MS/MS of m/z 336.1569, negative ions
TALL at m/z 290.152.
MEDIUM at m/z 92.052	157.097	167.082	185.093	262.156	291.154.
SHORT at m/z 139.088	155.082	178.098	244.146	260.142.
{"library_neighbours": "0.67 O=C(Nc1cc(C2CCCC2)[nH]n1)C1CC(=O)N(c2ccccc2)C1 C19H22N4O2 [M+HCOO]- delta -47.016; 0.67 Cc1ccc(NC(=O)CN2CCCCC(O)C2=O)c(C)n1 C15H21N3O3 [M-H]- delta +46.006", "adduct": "[M+HCOO]-", "neutral_mass": "291.1583", "candidate_formulas": "C15H21N3O3 (+1.4 ppm), C13H23F2N3S (+2.1 ppm), C12H22FN3O4 (-2.5 ppm), C9H22N7O2P (+4.9 ppm), C15H21F4N (-8.0 ppm); 14 CHNOPSFCl formulas within 10 ppm", "formula": "C15H21N3O3", "fragments": "290.152 C15H20N3O3-, 262.156 C14H20N3O2-, 167.082 C8H11N2O2-, 157.097 C7H13N2O2-, 92.052 C6H6N-", "groups": "amide; lactam; alcohol; pyridine", "smiles": "c1(CCNC(=O)CN2CCCCC(O)C2=O)cccnc1", "instrument": "Bruker timsTOF Pro 2", "collision_energy": "20/40/60 eV combined", "ccs": "179.2"}
